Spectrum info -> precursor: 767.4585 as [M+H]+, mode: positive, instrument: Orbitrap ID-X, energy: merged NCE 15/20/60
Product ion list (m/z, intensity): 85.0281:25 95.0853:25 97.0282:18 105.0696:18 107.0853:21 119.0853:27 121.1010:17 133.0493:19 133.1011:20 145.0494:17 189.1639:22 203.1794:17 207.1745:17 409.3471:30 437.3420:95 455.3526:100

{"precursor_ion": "C41H67O13+", "fragments": "455.3526 C30H47O3+; 437.3420 C30H45O2+; 409.3471 C29H45O+; 189.1639 C14H21+; 119.0853 C9H11+; 107.0853 C8H11+; 95.0853 C7H11+; 85.0281 C4H5O2+", "formula": "C41H66O13", "smiles": "CC1(C)CCC2(C(=O)O)CCC3(C)C(=CCC4C5(C)CCC(OC6OCC(O)C(O)C6OC6OC(CO)C(O)C(O)C6O)C(C)(CO)C5CCC43C)C2C1", "name": "Cauloside C"}
